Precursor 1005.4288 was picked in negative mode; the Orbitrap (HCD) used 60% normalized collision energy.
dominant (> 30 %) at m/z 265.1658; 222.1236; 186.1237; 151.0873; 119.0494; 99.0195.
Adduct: [M-H]-
Neutral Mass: 1006.4365
Formula: C43H66N12O12S2
Class: Carboxylic acids and derivatives / Amino acids, peptides, and analogues
Smiles: CCC(C)C1NC(=O)C(Cc2ccc(O)cc2)NC(=O)C(N)CSSCC(C(=O)N2CCCC2C(=O)NC(CC(C)C)C(=O)NCC(N)=O)NC(=O)C(CC(N)=O)NC(=O)C(CCC(N)=O)NC1=O
Name: oxystin
